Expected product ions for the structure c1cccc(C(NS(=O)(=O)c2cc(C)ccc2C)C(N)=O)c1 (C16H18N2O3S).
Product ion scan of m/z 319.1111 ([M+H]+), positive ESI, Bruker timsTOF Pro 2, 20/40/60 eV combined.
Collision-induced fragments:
ABUNDANT (30-100%): 79.055 [C6H7+],105.070 [C8H9+],106.066 [C7H8N+],134.060 [C8H8NO+],274.090 [C15H16NO2S+]
LESS ABUNDANT (5-30%): 77.039 [C6H5+],103.055 [C8H7+],169.033 [C8H9O2S+]
Collision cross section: 170.8
